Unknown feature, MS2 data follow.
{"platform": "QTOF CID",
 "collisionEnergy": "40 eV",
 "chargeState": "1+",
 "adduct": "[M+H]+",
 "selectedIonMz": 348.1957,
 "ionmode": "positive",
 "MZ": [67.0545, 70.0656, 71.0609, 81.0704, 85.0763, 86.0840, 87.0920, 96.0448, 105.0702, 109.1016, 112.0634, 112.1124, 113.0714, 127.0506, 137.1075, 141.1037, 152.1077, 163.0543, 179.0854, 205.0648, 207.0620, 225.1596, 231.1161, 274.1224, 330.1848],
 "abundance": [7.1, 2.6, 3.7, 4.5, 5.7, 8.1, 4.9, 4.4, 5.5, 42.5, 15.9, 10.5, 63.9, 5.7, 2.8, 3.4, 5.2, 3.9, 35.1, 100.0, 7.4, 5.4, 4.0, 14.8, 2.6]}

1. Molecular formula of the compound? C15H29N3O4S
2. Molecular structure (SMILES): CCS(=O)(=O)N1CCN(C(=O)NC2CC(C)(C)OC2(C)C)CC1
